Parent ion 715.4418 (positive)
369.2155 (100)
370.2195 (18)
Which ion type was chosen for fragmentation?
[2M+Na]+
Which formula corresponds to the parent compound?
C20H30N2O3
Instrument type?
Bruker timsTOF Pro 2
Energy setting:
60 eV
Collision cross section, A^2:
279.5
